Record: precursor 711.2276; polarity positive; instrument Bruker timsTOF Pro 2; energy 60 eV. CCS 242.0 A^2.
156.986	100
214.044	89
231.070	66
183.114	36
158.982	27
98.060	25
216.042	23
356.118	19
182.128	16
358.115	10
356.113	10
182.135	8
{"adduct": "[2M+H]+", "formula": "C16H19ClFN3O3", "fragments": "231.070 C10H13ClFN2O+; 182.128 C9H16N3O+; 98.060 C5H8NO+", "smiles": "C(NC(=O)C1CCCC(=O)N1)C(C)NC(=O)c1ccc(F)cc1Cl"}
